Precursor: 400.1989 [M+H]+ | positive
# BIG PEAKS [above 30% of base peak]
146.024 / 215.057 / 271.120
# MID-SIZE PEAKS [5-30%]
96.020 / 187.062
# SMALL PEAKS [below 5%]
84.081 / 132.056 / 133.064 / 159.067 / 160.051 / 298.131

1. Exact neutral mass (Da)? 399.1907
2. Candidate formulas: C14H31Cl2N7O2 (0.0 ppm), C20H25N5O4 (+2.4 ppm), C18H30FN5S2 (-2.6 ppm), C11H30N9O3PS (-3.4 ppm), C18H24F3N5O2 (+8.6 ppm); 79 CHNOPSFCl formulas within 10 ppm
3. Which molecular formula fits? C20H25N5O4
4. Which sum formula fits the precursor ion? C20H26N5O4+
5. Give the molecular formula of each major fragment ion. 271.120 C14H15N4O2+, 215.057 C10H7N4O2+, 187.062 C9H7N4O+, 146.024 C8H4NO2+, 96.020 C3H2N3O+, 84.081 C5H10N+
6. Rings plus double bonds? 11
7. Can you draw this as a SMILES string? CC(C)(C)n1cnc(C(=O)Nc2cccc(C(=O)N3CCCCC3C(=O)O)c2)n1
8. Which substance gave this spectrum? 1-[3-(1-tert-butyl-1H-1,2,4-triazole-3-amido)benzoyl]piperidine-2-carboxylic acid
9. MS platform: Bruker timsTOF Pro 2
10. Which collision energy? 40 eV
11. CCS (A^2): 206.0
